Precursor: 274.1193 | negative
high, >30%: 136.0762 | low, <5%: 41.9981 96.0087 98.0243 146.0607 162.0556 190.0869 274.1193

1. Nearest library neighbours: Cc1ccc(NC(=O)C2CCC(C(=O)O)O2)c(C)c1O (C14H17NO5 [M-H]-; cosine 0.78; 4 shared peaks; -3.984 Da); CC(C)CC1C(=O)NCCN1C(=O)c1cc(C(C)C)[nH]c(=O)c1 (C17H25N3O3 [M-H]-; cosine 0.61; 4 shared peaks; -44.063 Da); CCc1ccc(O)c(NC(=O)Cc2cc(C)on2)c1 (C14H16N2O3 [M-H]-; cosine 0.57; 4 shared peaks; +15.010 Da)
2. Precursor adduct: [M-H]-
3. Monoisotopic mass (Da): 275.1270
4. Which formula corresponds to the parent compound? C14H17N3O3
5. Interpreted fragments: 136.0762 C8H10NO-
6. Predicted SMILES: CCc1ccc(O)c(NC(=O)CCc2nc(C)no2)c1
7. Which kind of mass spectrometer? Orbitrap ID-X
8. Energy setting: NCE 30%
